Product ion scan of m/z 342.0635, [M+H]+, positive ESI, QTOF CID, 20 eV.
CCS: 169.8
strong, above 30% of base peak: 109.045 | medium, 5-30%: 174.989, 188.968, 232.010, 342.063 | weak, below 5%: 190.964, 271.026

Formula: C15H16FNO3S2
Precursor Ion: C15H17FNO3S2+
Groups: amide; sulfone; benzene ring; thiophene; aryl fluoride
Smiles: CCN(Cc1cccc(F)c1)C(=O)c1sccc1S(C)(=O)=O
